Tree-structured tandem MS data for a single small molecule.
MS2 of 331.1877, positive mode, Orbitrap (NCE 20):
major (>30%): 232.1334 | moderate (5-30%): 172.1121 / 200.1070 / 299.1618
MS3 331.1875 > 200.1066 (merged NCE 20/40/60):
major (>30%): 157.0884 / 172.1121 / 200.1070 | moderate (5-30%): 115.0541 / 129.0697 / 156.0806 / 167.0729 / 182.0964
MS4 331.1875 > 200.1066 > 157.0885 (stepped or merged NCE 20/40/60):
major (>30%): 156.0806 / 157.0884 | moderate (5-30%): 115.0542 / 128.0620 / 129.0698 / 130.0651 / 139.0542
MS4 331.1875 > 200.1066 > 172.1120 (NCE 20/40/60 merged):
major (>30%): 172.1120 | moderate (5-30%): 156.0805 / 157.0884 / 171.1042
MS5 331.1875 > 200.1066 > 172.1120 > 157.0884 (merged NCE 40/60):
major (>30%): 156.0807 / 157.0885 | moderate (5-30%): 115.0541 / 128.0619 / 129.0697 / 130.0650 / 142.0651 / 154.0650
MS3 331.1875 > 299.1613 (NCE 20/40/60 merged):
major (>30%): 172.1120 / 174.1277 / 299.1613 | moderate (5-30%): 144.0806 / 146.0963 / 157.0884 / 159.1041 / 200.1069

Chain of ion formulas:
C16H23N6O2+ -(C3H9N5O)-> C13H14NO+ -(C2H3O)-> C11H11N+
C16H23N6O2+ -(C3H9N5O)-> C13H14NO+ -(CO)-> C12H14N+ -(CH3)-> C11H11N+
C16H23N6O2+ -(CH4O)-> C15H19N6O+
Ion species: [M+H]+
From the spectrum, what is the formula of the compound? C16H22N6O2
Top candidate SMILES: c1(C)cc(C)cc2c1N(C(=O)OC)CCCC2Nc1nnn(C)n1
Compound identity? methyl 7,9-dimethyl-5-((2-methyl-2H-tetrazol-5-yl)amino)-2,3,4,5-tetrahydro-1H-benzo[b]azepine-1-carboxylate
